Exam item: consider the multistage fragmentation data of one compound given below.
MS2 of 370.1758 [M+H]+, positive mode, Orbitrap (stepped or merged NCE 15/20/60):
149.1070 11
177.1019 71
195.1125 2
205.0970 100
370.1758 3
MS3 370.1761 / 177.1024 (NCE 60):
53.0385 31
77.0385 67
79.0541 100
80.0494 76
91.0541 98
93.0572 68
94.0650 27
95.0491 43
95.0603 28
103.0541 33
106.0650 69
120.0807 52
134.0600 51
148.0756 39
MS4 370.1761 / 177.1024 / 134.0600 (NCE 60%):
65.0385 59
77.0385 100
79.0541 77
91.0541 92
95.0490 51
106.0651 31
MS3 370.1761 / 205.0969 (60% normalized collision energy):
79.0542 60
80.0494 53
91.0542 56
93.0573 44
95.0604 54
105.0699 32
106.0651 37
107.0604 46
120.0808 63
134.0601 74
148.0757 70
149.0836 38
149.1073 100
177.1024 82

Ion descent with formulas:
C20H24N3O4+, minus C10H11NO3 gives C10H13N2O+, minus C2H5N gives C8H8NO+
C20H24N3O4+, minus C9H11NO2 gives C11H13N2O2+
Write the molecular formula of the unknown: C20H23N3O4. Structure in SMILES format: O=C(Cn1nc2c(cc1=O)CCCCC2)NC(Cc1ccccc1)C(=O)O.
